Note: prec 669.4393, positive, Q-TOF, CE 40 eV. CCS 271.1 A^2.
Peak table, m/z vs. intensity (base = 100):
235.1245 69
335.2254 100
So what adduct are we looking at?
[2M+H]+
What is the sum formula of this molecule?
C18H27FN4O
Major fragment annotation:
235.1245 C13H16FN2O+
What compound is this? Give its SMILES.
C1CN(c2ccc(C(=O)N3CCC(CN)C3)cc2F)CCN1CC
